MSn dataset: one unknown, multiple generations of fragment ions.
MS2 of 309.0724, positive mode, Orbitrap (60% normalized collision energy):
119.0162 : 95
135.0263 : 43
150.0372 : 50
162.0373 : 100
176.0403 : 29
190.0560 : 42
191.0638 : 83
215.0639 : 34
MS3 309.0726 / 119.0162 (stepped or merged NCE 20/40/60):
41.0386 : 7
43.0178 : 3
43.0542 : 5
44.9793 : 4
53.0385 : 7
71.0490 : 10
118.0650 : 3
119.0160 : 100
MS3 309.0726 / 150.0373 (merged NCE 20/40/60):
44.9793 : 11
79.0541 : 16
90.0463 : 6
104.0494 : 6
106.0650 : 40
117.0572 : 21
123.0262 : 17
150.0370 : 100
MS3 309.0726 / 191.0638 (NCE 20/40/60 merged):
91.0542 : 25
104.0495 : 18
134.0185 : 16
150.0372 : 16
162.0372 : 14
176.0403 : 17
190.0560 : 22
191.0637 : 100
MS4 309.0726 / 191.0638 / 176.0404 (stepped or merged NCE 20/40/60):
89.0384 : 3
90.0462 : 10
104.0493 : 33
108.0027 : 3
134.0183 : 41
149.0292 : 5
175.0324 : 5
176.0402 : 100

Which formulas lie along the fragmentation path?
C14H17N2O2S2+, minus C10H10N2S gives C4H7O2S+
C14H17N2O2S2+, minus C6H9NO2S gives C8H8NS+
C14H17N2O2S2+, minus C4H6O2S gives C10H11N2S+, minus CH3 gives C9H8N2S+
Determine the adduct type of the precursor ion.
[M+H]+
Elemental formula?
C14H16N2O2S2
Class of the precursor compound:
Amines
Which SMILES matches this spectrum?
CN(c1nc(-c2ccccc2)cs1)C1CCS(=O)(=O)C1
